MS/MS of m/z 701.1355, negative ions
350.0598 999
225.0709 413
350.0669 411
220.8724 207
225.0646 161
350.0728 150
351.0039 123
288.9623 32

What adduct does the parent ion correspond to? [2M-H]-. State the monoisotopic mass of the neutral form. 351.0711. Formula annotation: C15H17N3O3S2. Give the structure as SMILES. CS(=O)(=O)Nc1cccc2c1CCN(C(=O)Nc1ccsc1)C2. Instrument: Bruker timsTOF Pro 2. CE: stepped 20/40/60 eV. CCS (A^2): 237.0.
